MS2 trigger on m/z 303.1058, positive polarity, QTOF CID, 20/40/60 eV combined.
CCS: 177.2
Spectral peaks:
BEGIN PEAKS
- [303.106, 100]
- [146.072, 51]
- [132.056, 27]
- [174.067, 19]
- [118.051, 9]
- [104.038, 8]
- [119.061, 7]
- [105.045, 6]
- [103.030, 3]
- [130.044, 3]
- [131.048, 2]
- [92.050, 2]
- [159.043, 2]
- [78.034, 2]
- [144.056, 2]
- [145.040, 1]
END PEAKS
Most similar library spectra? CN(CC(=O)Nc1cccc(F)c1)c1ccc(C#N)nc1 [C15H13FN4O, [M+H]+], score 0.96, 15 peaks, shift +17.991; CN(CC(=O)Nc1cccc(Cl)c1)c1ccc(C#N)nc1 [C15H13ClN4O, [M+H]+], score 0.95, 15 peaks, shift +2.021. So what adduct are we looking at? [M+H]+. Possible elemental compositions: C17H16ClFN2 (-0.3 ppm), C15H12F2N4O (+2.0 ppm), C9H15ClN8O2 (-7.0 ppm), C10H21ClFN2O3P (+7.6 ppm), C11H18ClF3N2O2 (-7.8 ppm); 50 CHNOPSFCl formulas within 10 ppm. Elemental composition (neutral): C15H12F2N4O. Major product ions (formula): 174.067 C9H8N3O+; 119.061 C7H7N2+; 118.051 C7H6N2+; 105.045 C6H5N2+. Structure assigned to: 2-[(6-cyanopyridin-3-yl)(methyl)amino]-N-(3,5-difluorophenyl)acetamide. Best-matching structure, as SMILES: O=C(CN(C)c1ccc(C#N)nc1)Nc1cc(F)cc(F)c1.
